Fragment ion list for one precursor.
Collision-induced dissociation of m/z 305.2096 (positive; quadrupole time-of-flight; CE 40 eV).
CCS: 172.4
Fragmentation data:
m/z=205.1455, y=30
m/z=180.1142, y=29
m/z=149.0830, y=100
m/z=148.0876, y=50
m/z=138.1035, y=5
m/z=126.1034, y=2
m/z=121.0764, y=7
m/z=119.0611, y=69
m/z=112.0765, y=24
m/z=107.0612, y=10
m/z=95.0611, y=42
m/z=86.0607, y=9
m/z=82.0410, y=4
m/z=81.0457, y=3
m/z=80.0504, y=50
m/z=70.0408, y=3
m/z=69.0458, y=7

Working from [M+H]+: M = 305.2096 - 1.0073 = 304.2023 Da.
The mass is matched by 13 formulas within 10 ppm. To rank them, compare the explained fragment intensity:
C15H24N6O +3.8 ppm, 100%
C14H28N2O5 +8.2 ppm, 42%
C12H25FN6O2 +0.1 ppm, 34%
C15H24N6O accounts for the largest share of fragment intensity and is selected (+3.8 ppm, RDBE 7).
Explaining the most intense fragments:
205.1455 C11H17N4+, loss of C4H8N2O
180.1142 C9H14N3O+, loss of C6H11N3
149.0830 C7H9N4+, loss of C8H16N2O
148.0876 C8H10N3+, loss of C7H15N3O
119.0611 C7H7N2+, loss of C8H18N4O
112.0765 C6H10NO+, loss of C9H15N5
107.0612 C6H7N2+, loss of C9H18N4O
95.0611 C5H7N2+, loss of C10H18N4O
80.0504 C5H6N+, loss of C10H19N5O
Bond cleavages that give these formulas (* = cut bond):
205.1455 *C1CC(*)N(Cc2ncnn2CC(C)C)C1
180.1142 *CN1CC(OC)CC1c1ncc[nH]1
149.0830 *N(*)Cc1ncnn1CC(C)C
148.0876 *CN1CC(*)CC1c1ncc[nH]1
Answer: C15H24N6O, COC1CC(c2ncc[nH]2)N(Cc2ncnn2CC(C)C)C1
